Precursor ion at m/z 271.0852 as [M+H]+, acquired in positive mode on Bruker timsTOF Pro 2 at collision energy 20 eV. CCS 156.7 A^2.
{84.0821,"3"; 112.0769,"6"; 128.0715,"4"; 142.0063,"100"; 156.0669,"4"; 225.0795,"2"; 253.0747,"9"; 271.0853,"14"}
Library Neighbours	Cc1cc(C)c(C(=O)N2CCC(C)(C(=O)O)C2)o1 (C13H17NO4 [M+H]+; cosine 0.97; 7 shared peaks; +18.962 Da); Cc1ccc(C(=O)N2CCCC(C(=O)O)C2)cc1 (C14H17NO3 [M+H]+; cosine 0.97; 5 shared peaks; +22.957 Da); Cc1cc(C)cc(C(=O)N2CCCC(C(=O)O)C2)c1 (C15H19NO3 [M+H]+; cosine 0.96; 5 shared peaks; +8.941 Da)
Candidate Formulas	C12H15ClN2O3 (+3.0 ppm), C10H20ClO4P (-3.1 ppm), C8H19N2O4PS (-8.9 ppm); 30 CHNOPSFCl formulas within 10 ppm
Formula	C12H15ClN2O3
Precursor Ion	C12H16ClN2O3+
Fragments	253.0747 C12H14ClN2O2+, 156.0669 C7H10NO3+, 142.0063 C6H5ClNO+, 128.0715 C6H10NO2+, 112.0769 C6H10NO+
Smiles	N1(C(=O)c2cc(Cl)cn2C)CCCC(C(=O)O)C1
